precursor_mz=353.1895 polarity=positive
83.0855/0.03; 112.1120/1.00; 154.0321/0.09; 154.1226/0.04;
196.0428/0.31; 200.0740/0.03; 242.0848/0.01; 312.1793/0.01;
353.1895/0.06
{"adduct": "[M+H]+", "formula": "C18H28N2O3S", "fragments": "196.0428 C9H10NO2S+; 154.1226 C9H16NO+; 154.0321 C7H8NOS+; 112.1120 C7H14N+", "rdbe": "6", "smiles": "CCOC(=O)c1cc(CC)sc1NC(=O)CCNC1CCCCC1", "instrument": "Orbitrap ID-X", "collision_energy": "NCE 30%"}
